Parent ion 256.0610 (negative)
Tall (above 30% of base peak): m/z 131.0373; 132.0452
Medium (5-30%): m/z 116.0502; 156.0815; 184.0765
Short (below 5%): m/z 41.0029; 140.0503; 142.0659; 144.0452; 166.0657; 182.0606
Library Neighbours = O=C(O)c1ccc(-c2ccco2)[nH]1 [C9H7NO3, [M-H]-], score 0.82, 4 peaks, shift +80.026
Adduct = [M-H]-
Formula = C14H11NO4
Fragments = 184.0765 C12H10NO-, 132.0452 C8H6NO-, 131.0373 C8H5NO-
Smiles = O=C(O)c1occc1CN1C(=O)Cc2ccccc21
Instrument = Orbitrap ID-X
Collision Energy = 60% (normalized)
